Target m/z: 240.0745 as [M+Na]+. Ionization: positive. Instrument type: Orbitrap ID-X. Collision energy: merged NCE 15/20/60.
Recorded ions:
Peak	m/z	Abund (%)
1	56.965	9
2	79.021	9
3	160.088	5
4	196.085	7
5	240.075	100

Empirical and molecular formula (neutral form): C11H11N3O2
What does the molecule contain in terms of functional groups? carboxylic acid; benzene ring
Tentative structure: Cc1ccc(-n2nnc(C(=O)O)c2C)cc1
